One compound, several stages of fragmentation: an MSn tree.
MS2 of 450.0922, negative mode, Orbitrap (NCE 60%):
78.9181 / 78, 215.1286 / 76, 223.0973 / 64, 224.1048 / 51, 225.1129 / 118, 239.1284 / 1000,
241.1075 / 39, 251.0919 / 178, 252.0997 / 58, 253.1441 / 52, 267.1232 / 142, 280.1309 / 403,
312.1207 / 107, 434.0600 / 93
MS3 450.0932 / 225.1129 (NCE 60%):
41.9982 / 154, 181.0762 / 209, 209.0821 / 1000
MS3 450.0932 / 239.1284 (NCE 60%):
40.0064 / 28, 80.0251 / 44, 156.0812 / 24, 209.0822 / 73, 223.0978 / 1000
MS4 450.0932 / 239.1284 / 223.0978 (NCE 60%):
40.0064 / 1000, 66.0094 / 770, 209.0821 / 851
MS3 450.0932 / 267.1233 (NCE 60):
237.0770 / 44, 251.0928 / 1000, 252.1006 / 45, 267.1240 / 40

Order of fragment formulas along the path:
C22H21BrN5O-, minus C9H8BrNO gives C13H13N4-
C22H21BrN5O-, minus C8H6BrNO gives C14H15N4-, minus CH4 gives C13H11N4-
C22H21BrN5O-, minus C7H6BrN gives C15H15N4O-
Fragmented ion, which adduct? [M-H]-
Formula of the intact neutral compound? C22H22BrN5O
Compound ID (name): 5-{[(4-BROMOPHENYL)AMINO]METHYL}-2-(4-TERT-BUTYLPHENYL)-4H,7H-[1,2,4]TRIAZOLO[1,5-A]PYRIMIDIN-7-ONE
Structure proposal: CC(C)(C)c1ccc(-c2nc3nc(CNc4ccc(Br)cc4)cc(=O)n3[nH]2)cc1
